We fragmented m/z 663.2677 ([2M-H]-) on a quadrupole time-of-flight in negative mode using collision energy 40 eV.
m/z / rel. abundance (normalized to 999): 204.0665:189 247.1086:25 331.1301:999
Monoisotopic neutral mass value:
332.1372
Which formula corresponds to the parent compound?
C17H20N2O5
Determine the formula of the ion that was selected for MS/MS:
C34H39N4O10-
Identify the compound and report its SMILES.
O=C(O)CC1CN(C(=O)c2cccc(N3CCCC3=O)c2)CCO1
